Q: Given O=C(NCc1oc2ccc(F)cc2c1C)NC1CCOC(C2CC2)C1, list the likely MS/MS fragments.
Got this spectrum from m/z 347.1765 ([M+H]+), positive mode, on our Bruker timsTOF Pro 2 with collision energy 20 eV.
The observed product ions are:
strong (>30%): 74.061 79.055 81.070 107.086 125.096 163.056 223.088 347.177
